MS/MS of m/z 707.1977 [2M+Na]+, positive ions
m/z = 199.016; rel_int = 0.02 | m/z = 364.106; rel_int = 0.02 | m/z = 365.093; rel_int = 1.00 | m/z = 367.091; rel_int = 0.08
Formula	C18H18N2O3S
Groups	amide; methoxy; thioether; benzene ring
Smiles	COc1ccc(NC(=O)C2CSCN2C(=O)c2ccccc2)cc1
Instrument	Bruker timsTOF Pro 2
Collision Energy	20/40/60 eV combined
Ccs	262.8
